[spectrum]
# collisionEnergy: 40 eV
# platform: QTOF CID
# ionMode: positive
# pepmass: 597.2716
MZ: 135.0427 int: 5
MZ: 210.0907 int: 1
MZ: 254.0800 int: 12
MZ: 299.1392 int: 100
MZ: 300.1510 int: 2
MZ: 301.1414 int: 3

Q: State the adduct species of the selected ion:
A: [2M+H]+
Q: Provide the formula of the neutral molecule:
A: C17H18N2O3
Q: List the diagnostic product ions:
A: 135.0427 = methylenedioxybenzyl or methoxybenzoyl
Q: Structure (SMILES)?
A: c1cc(C(=O)N(C)C)ccc1NC(=O)c1ccc(OC)cc1
